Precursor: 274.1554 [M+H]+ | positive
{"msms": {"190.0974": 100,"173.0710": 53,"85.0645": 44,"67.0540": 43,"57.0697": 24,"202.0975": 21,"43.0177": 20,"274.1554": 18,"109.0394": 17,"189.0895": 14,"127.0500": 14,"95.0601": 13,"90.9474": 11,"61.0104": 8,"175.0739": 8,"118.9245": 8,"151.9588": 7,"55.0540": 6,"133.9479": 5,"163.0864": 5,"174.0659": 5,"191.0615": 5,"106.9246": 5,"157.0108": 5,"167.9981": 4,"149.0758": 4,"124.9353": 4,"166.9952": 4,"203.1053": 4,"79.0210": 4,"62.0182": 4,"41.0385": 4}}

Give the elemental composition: C15H19N3O2
Precursor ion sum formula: C15H20N3O2+
Compute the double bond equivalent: 8
Assigned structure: COc1ccc2nc(NCC3CCCO3)c(C)nc2c1
Which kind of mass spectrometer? Orbitrap ID-X
Energy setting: 45% (normalized)
